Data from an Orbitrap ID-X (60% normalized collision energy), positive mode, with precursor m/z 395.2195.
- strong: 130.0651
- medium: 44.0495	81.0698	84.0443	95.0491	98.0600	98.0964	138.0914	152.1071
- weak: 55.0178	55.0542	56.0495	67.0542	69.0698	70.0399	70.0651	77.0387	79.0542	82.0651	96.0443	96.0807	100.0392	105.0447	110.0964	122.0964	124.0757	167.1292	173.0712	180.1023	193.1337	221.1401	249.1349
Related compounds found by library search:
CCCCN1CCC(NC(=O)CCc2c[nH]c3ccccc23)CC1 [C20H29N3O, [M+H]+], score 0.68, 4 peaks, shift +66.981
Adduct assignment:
[M+H]+
Which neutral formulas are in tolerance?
C21H26N6O2 (+1.3 ppm), C20H30F4O3 (-2.2 ppm), C10H29ClF2N10O2 (-2.4 ppm), C19H31N4O3P (-2.9 ppm); 35 CHNOPSFCl formulas within 5 ppm
Give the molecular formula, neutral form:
C21H26N6O2
Which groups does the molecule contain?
amide; benzene ring; piperidine
Tentative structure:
O=C(CCC(=O)N1CCC(c2ccccc2)=N1)N1CCCC(Cn2ccnn2)C1
